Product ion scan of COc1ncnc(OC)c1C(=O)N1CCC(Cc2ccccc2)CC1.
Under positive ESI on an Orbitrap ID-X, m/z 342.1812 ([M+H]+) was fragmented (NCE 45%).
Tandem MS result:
167.0448(999) C7H7N2O3+ / 42.0337(194) C2H4N+ / 91.0538(90) C7H7+ / 117.0694(27) C9H9+
